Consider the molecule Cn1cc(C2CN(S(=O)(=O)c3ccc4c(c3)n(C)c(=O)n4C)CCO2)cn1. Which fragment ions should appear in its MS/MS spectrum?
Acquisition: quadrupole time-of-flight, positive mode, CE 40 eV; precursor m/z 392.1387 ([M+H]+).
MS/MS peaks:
161.072/100 C9H9N2O+
136.087/61 C7H10N3+
167.106/35
177.067/33
109.076/9 C6H9N2+
107.061/8 C6H7N2+
121.077/7 C7H9N2+
95.061/7 C5H7N2+
133.076/6 C8H9N2+
150.103/6 C8H12N3+
255.124/4
83.060/3 C4H7N2+
105.045/3 C6H5N2+
92.050/3 C6H6N+
225.032/3 C9H9N2O3S+
123.092/2 C7H11N2+
123.079/2
111.056/2 C5H7N2O+
166.098/2 C8H12N3O+
80.050/2 C5H6N+
Ion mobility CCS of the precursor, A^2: 198.0
